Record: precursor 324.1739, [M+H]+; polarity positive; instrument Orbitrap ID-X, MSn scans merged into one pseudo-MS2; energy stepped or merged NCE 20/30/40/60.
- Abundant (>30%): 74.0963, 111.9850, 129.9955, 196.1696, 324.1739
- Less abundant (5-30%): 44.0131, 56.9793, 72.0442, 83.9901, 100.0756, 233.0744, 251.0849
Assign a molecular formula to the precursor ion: C16H26N3O2S+. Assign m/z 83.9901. C3H2NS+. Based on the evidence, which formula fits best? C16H25N3O2S. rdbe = 6. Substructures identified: amide; piperidine. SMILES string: C1CC(CCC(=O)N(CC)CC)CCN1C(=O)c1ccsn1.
